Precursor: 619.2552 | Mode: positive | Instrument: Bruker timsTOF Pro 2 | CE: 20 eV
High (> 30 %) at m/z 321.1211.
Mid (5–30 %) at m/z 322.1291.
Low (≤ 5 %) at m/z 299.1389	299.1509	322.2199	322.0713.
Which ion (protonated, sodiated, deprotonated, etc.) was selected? [2M+Na]+. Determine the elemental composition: C17H18N2O3. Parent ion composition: C34H36N4NaO6+.
